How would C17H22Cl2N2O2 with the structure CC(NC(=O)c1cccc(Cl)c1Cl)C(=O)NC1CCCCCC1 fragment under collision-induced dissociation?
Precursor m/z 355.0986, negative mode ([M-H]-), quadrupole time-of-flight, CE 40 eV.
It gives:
(144.9593,3),
(144.9624,2),
(181.1344,15),
(194.1055,16),
(194.1129,4),
(209.1301,100)
